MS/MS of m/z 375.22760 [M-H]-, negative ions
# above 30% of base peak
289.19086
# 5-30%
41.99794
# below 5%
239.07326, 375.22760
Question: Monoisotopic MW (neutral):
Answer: 376.2362
Question: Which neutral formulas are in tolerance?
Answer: C20H35F2O2P (+1.6 ppm), C21H32N2O4 (-3.5 ppm), C17H28N8O2 (+3.6 ppm); 16 CHNOPSFCl formulas within 5 ppm
Question: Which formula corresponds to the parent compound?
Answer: C21H32N2O4
Question: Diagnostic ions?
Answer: 41.99794 = cyanate
Question: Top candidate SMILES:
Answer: c1(C(C)(C)C)ccc(C(=O)NC(CC(C)C)C(=O)NCCC(=O)OC)cc1
Question: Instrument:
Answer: Orbitrap ID-X
Question: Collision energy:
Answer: merged NCE 15/20/60
